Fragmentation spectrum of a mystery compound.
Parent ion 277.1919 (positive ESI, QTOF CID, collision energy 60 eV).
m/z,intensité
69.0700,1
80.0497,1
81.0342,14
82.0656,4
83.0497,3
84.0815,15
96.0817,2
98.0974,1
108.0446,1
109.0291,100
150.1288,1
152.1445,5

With [M+H]+ as the ion type, we get M = 277.1919 - 1.0073 = 276.1846.
How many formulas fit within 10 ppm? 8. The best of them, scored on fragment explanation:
C13H25FN2O3 -1.1 ppm, 98%
C16H24N2O2 +3.1 ppm, 100%
C11H25ClN6 +6.2 ppm, 89%
C9H21FN8O +8.6 ppm, 29%
Tie-break: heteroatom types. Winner C16H24N2O2 (+3.1 ppm, RDBE 6); runner-up C13H25FN2O3 needs more element kinds.
Explained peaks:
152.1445 C10H18N+, loss of C6H7NO2
109.0291 C6H5O2+, loss of C10H20N2
84.0815 C5H10N+, loss of C11H15NO2; tetrahydropyridinium (piperidine type)
83.0497 C5H7O+, loss of C11H18N2O
82.0656 C5H8N+, loss of C11H17NO2
81.0342 C5H5O+, loss of C11H20N2O
Annotated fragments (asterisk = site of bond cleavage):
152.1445 *C1CCN(C2CCCC2)CC1
109.0291 *C(=O)c1coc(C)c1
83.0497 *c1coc(C)c1
81.0342 *c1coc(C)c1
Match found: C16H24N2O2 / Cc1cc(C(=O)NC2CCN(C3CCCC3)CC2)co1
